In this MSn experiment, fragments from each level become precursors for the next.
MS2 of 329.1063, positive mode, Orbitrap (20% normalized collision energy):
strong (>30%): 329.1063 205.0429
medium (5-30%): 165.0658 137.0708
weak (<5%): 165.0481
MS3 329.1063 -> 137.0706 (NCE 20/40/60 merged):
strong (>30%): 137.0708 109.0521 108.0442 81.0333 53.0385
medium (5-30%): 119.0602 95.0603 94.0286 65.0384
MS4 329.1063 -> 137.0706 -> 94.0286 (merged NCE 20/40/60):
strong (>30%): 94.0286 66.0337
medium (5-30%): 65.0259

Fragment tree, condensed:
C16H17N4O2S+ -(C9H8N2OS)-> C7H9N2O+ -(C2H5N)-> C5H4NO+
{"adduct": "[M+H]+", "formula": "C16H16N4O2S", "smiles": "Cc1ccc(C=NNC(=O)CSc2nc3ccccc3n2C)o1", "name": "2-[(1-methyl-1H-benzimidazol-2-yl)sulfanyl]-N'-[(5-methyl-2-furyl)methylene]acetohydrazide"}
